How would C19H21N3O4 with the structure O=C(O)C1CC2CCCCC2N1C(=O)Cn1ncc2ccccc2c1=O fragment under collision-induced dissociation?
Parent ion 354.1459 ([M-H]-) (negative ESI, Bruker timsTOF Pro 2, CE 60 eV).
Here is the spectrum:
168.103|1000 [C9H14NO2-] 145.041|151 [C8H5N2O-]
132.047|50 169.111|27 [C9H15NO2-]
